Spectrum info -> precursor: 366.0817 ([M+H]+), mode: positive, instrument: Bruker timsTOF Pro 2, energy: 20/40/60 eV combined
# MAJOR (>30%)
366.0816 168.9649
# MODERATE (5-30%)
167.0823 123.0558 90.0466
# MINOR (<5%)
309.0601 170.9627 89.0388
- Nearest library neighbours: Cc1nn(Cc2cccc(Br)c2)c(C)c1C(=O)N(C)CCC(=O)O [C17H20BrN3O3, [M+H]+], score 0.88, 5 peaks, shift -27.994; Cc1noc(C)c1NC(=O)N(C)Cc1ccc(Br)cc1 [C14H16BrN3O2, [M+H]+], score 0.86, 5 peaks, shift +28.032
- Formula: C16H20BrN3O2
- Major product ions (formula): 168.9649 C7H6Br+, 167.0823 C8H11N2O2+, 123.0558 C6H7N2O+, 90.0466 C7H6+, 89.0388 C7H5+
- Substructures: amide, alcohol, benzene ring, pyrazole, aryl bromide
- Deduced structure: Cc1nn(CCO)c(C)c1C(=O)N(C)Cc1ccccc1Br
